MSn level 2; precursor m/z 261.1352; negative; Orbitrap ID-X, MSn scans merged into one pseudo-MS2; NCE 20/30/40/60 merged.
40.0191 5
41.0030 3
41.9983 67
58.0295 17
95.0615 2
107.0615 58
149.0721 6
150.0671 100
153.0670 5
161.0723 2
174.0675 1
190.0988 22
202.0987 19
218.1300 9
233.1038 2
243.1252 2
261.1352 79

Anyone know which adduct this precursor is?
[M-H]-
Neutral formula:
C13H18N4O2
Major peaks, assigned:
218.1300 C12H16N3O-, 202.0987 C11H12N3O-, 190.0988 C10H12N3O-, 153.0670 C7H9N2O2-, 150.0671 C7H8N3O-, 107.0615 C6H7N2-, 58.0295 C2H4NO-, 41.9983 CNO-
Identify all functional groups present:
amide, pyrimidine
Best-matching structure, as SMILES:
Cc1ncc(C(=O)NC2(CC(N)=O)CCC2)c(C)n1
